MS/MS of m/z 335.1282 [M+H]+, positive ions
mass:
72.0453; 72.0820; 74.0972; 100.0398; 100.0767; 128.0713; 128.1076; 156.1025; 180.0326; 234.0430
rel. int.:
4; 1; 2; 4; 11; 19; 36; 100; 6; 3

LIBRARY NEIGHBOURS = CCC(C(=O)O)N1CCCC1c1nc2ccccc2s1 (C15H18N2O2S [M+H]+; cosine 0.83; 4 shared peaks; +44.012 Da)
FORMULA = C16H19ClN4O2
PRECURSOR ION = C16H20ClN4O2+
SMILES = CCN(CC)C(=O)CCC(=O)Nc1ccc2cc(Cl)cnc2n1
INSTRUMENT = Bruker timsTOF Pro 2
COLLISION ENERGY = 40 eV
